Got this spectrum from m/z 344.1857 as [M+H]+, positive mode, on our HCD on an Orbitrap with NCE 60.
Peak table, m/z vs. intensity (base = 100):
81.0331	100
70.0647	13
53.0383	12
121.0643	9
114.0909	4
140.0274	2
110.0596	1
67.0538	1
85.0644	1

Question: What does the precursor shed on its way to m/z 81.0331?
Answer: C15H21NO3
Question: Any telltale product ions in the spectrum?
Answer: 121.0643 = methoxybenzyl
Question: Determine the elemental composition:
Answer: C20H25NO4
Question: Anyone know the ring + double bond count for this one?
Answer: 9
Question: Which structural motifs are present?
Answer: amide, methoxy, benzene ring, furan
Question: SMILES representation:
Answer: COc1ccc(CCC(=O)N(Cc2ccco2)C2CCOCC2)cc1
